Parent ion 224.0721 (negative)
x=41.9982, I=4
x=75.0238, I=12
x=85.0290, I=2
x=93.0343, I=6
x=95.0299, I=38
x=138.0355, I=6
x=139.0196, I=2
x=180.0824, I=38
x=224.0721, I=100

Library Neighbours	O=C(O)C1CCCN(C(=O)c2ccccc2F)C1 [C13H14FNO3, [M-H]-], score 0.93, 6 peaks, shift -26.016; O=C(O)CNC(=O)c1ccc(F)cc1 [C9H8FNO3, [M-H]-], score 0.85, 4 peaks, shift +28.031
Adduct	[M-H]-
Neutral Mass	225.0801
Candidate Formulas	C5H13FN5O2P (+1.3 ppm), C9H14F3NS (-2.3 ppm), C8H17Cl2N3 (-2.6 ppm), C11H12FNO3 (-3.3 ppm), C6H15N3O4S (+4.7 ppm); 8 CHNOPSFCl formulas within 5 ppm
Formula	C11H12FNO3
Precursor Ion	C11H11FNO3-
Fragments	180.0824 C10H11FNO-, 138.0355 C7H5FNO-, 95.0299 C6H4F-, 75.0238 C6H3-, 41.9982 CNO-
Smiles	CC(C)(NC(=O)c1ccc(F)cc1)C(=O)O
Instrument	Orbitrap ID-X, MSn scans merged into one pseudo-MS2
Collision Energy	merged NCE 20/30/40/60
